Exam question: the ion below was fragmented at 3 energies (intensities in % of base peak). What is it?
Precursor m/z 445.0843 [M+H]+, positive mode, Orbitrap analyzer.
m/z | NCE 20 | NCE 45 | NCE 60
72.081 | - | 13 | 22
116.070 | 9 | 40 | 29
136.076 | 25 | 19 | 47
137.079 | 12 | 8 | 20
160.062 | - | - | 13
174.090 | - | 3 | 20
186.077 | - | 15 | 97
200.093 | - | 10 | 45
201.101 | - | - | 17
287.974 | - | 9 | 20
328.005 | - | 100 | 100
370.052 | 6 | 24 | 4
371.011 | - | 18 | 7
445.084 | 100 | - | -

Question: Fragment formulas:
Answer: 370.052 C13H17IN5+, 72.081 C4H10N+
Question: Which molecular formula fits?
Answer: C15H21IN6O2
Question: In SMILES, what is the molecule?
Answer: COC(=O)NC(C)CNc1nccc(-c2cn(C(C)C)nc2I)n1
